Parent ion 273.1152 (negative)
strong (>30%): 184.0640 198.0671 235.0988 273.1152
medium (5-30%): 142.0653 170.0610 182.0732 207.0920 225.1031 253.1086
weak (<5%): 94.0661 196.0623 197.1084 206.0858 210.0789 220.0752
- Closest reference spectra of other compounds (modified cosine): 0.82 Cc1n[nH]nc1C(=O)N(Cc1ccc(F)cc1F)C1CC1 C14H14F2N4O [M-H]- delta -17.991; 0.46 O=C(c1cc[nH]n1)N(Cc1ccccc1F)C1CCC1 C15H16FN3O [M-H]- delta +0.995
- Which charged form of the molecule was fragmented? [M-H]-
- Possible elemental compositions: C14H15FN4O (-1.9 ppm), C17H14N4 (+2.3 ppm), C16H19ClN2 (-4.4 ppm), C11H16F2N4O2 (-6.0 ppm); 20 CHNOPSFCl formulas within 10 ppm
- Molecular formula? C14H15FN4O
- Suggested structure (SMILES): Cc1n[nH]nc1C(=O)N(Cc1ccccc1F)C1CC1
- MS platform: Bruker timsTOF Pro 2
- Energy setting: 20 eV
- Collision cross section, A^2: 165.0
